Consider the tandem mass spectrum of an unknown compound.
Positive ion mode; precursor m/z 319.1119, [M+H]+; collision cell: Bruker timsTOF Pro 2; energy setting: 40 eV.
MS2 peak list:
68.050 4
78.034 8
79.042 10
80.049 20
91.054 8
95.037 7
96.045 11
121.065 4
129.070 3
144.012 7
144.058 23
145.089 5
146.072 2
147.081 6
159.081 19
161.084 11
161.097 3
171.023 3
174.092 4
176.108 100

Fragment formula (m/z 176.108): C11H14NO+
Elemental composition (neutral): C16H18N2O3S
Translate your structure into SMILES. COc1ccccc1C1CCN(S(=O)(=O)c2cccnc2)C1
